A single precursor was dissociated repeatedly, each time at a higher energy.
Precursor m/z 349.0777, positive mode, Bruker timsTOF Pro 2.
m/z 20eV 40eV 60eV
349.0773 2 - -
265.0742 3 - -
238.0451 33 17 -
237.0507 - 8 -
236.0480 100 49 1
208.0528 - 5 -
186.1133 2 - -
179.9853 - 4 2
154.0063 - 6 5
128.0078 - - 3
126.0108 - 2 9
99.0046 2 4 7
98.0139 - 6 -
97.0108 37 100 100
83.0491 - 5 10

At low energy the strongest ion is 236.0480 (C12H11ClNO2+), but at high energy 97.0108 (C5H5S+) outgrows it.
adduct	[M+H]+
formula	C17H17ClN2O2S
smiles	CC1CC1C(=O)Nc1ccc(Cl)c(C(=O)NCc2cccs2)c1
